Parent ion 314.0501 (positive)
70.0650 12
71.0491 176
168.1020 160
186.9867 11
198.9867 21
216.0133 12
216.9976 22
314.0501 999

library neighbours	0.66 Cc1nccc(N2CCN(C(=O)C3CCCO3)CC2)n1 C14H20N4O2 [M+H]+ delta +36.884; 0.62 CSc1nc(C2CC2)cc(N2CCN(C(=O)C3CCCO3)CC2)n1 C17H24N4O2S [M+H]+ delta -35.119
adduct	[M+H]+
formula	C12H16BrN3O2
smiles	O=C(C1CCCO1)N1CC(Cn2cc(Br)cn2)C1
name	4-bromo-1-{[1-(oxolane-2-carbonyl)azetidin-3-yl]methyl}-1H-pyrazole
instrument	Orbitrap ID-X
collision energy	20% (normalized)
